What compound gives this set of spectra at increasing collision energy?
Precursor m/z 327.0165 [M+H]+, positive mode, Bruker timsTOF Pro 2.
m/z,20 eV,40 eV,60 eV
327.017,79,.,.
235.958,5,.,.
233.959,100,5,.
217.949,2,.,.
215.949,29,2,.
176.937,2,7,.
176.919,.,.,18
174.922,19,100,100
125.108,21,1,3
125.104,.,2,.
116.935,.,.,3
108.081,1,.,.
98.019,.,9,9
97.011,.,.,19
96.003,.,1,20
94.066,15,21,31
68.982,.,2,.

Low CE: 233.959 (C7H9BrNOS+) most intense. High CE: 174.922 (C5H4BrS+) most intense.
1. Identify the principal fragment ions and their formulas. 233.959 C7H9BrNOS+, 215.949 C7H7BrNS+, 174.922 C5H4BrS+, 125.108 C7H13N2+, 97.011 C5H5S+, 96.003 C5H4S+, 94.066 C6H8N+
2. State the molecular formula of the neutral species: C13H15BrN2OS
3. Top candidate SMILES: C1CCC(C#N)C1N(C)C(=O)Cc1cscc1Br
